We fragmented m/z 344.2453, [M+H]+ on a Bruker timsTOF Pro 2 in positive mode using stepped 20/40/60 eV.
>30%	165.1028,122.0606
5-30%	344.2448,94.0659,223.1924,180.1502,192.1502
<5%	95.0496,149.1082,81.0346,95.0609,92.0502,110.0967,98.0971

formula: C19H29N5O
smiles: Cc1ccc(O)c(CN(C)CC2CCCN(C)C2c2ccnn2C)n1
